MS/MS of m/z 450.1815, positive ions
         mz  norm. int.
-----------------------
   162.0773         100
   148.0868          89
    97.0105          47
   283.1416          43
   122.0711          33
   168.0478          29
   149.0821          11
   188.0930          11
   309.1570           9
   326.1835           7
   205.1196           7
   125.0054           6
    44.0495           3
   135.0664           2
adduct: [M+H]+
candidate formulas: C21H23N9OS (-0.9 ppm), C16H34F2N3O3PS2 (-1.1 ppm), C18H21F2N9O3 (+1.5 ppm), C15H28ClN9O3S (+4.0 ppm); 98 CHNOPSFCl formulas within 5 ppm
formula: C21H23N9OS
rdbe: 15
smiles: O=C(Cc1cccs1)NCCn1ncc2c(N3CCN(c4ncccn4)CC3)ncnc21
instrument: Orbitrap ID-X
collision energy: 60% (normalized)
